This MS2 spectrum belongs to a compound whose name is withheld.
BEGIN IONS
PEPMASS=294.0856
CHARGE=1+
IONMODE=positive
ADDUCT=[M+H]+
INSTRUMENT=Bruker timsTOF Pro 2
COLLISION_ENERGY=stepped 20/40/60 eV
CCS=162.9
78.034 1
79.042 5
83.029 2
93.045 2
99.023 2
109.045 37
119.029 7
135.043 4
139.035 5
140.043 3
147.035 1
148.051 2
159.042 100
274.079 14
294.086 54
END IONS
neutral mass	293.0776
precursor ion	C14H11F3N3O+
fragments	274.079 C14H10F2N3O+, 159.042 C8H6F3+, 139.035 C8H5F2+, 119.029 C8H4F+, 109.045 C7H6F+
neutral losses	FH (hydrogen fluoride) to 274.079
formula	C14H10F3N3O
rdbe	10
groups	benzene ring, pyridine, trifluoromethyl
smiles	FC(F)(F)c1cccc(COc2nnc3ccccn23)c1
